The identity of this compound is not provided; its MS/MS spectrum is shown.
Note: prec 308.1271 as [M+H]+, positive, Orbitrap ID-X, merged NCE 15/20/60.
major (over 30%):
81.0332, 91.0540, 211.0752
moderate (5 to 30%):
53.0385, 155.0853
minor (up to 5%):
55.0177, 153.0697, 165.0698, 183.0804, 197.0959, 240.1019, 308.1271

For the [M+H]+ case the neutral comes to 308.1271 - 1.0073 = 307.1198 Da.
Searched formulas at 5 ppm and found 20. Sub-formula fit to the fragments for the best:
C13H18N5O2P 0.0 ppm, 100%
C12H14FN7O2 +1.7 ppm, 100%
C9H15F2N7O3 -2.0 ppm, 100%
C19H17NO3 -3.3 ppm, 100%
C10H19FN5O3P -3.7 ppm, 100%
Parsimony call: C19H17NO3 (-3.3 ppm, RDBE 12) beats C13H18N5O2P, which covers the fragments equally but needs more heteroatom kinds.
Main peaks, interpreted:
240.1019 C15H14NO2+, loss of C4H4O
211.0752 C14H11O2+, loss of C5H7NO
165.0698 C13H9+, loss of C6H9NO3
155.0853 C12H11+, loss of C7H7NO3
91.0540 C7H7+, loss of C12H11NO3; benzyl/tropylium
81.0332 C5H5O+, loss of C14H13NO2
53.0385 C4H5+, loss of C15H13NO3
Product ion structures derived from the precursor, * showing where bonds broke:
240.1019 *CNC(=O)c1cccc(OCc2ccccc2)c1
211.0752 *C(=O)c1cccc(OCc2ccccc2)c1
91.0540 *Cc1ccccc1
81.0332 *Cc1ccco1
With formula C19H17NO3, the structure that explains the spectrum is c1ccc(CNC(=O)c2cccc(OCc3ccccc3)c2)o1.
